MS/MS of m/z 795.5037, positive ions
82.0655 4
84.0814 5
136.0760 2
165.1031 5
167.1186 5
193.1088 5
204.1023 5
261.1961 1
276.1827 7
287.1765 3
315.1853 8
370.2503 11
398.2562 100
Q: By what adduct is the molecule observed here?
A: [2M+H]+
Q: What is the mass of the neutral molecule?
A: 397.2478
Q: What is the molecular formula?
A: C22H31N5O2
Q: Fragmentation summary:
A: 398.2562 C22H32N5O2+, 276.1827 C14H22N5O+, 204.1023 C12H14NO2+, 193.1088 C9H13N4O+, 84.0814 C5H10N+
Q: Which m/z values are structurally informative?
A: 84.0814 = tetrahydropyridinium (piperidine type)
Q: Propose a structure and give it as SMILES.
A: c1(C)cccc(C)c1OC1CCN(C(=O)c2nnn(C3CCNCC3)c2C)CC1
Q: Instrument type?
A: Bruker timsTOF Pro 2
Q: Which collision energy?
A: 20/40/60 eV combined
Q: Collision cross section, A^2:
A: 294.8
